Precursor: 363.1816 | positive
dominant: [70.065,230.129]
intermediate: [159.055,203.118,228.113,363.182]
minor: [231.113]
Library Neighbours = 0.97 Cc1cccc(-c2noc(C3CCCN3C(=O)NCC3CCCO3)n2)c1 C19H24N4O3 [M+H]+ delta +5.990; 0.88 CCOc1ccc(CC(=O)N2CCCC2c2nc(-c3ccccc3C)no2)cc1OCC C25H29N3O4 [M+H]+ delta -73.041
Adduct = [M+H]+
Neutral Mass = 362.1743
Formula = C21H22N4O2
Groups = urea, benzene ring, pyrrolidine
Smiles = Cc1ccc(NC(=O)N2CCCC2c2nc(-c3ccccc3C)no2)cc1
Instrument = Orbitrap ID-X
Collision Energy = NCE 15%
